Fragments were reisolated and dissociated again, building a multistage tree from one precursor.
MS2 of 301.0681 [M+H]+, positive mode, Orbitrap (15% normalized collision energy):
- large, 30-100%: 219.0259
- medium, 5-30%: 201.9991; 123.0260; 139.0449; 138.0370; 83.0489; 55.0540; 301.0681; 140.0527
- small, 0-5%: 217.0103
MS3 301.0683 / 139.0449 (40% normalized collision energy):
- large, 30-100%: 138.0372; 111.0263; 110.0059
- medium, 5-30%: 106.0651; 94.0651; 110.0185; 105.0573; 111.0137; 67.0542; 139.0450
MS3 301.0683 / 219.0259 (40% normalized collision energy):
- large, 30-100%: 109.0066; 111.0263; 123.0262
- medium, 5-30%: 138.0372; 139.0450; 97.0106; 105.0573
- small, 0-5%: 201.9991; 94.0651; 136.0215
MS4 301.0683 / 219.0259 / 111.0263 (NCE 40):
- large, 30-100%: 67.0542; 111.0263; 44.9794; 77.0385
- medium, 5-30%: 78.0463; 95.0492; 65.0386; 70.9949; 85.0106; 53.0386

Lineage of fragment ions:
C12H17N2O3S2+, minus C5H8NO3S gives C7H9NS+
C12H17N2O3S2+, minus C5H6O gives C7H11N2O2S2+, minus CH4N2O2S gives C6H7S+
Formula	C12H16N2O3S2
Smiles	c1csc2c1CN(S(=O)(=O)NC(=O)CC1CC1)CC2
